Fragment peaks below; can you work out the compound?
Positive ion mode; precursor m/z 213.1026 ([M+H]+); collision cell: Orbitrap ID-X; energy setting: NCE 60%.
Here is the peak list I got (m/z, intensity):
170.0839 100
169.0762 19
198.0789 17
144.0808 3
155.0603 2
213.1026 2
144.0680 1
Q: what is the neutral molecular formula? C13H12N2O. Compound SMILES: c12ccc(OC)cc1[nH]c1c(C)nccc12. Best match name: Harmine. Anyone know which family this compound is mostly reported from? Nitrariaceae.
